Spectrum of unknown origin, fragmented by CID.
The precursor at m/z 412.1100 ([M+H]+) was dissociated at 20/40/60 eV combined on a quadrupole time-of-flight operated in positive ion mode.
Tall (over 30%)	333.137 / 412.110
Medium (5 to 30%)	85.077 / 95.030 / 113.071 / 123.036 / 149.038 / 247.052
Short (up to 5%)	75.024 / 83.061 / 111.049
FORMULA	C16H18FN5O5S
SMILES	COc1cc(=O)c(C(=O)N2CCN(S(N)(=O)=O)CC2)nn1-c1ccc(F)cc1
